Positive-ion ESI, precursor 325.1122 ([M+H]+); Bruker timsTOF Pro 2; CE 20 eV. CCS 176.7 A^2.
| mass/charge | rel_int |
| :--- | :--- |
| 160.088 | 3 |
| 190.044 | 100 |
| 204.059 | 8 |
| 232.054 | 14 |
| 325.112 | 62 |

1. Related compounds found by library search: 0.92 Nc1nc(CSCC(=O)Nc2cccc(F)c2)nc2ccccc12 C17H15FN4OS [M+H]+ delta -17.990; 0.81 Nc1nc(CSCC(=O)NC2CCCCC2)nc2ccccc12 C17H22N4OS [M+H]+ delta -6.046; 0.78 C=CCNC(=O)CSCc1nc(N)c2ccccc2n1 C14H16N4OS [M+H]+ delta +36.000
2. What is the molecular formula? C17H16N4OS
3. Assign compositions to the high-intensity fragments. 232.054 C11H10N3OS+; 204.059 C10H10N3S+; 190.044 C9H8N3S+
4. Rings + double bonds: 12
5. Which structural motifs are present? amide; thioether; benzene ring; pyrimidine
6. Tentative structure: Nc1nc(CSCC(=O)Nc2ccccc2)nc2ccccc12
